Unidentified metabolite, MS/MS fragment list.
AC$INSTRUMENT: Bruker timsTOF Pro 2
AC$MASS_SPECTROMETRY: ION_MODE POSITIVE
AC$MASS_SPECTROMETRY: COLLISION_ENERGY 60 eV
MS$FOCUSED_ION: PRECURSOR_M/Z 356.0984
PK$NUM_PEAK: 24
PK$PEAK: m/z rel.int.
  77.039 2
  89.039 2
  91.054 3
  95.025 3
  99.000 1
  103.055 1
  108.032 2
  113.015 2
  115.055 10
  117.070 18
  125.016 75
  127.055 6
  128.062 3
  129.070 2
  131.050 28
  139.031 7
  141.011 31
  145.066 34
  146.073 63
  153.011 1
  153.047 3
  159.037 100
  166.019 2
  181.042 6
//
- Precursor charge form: [M+H]+
- So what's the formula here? C16H16ClF2N3O2
- Canonical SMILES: c1c(Cl)ccc2c1OCCCC2NC(=O)c1ccn(CC(F)F)n1
